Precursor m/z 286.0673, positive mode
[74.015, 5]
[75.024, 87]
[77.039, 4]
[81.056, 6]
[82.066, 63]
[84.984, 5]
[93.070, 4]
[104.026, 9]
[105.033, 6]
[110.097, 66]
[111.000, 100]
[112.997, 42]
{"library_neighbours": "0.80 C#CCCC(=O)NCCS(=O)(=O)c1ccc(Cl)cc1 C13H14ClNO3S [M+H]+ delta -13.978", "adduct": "[M+H-H2O]+", "formula": "C13H18ClNO3S", "rdbe": "5", "smiles": "CC(O)C1CCCCN1S(=O)(=O)c1cccc(Cl)c1", "instrument": "Bruker timsTOF Pro 2", "collision_energy": "60 eV", "ccs": "157.7"}
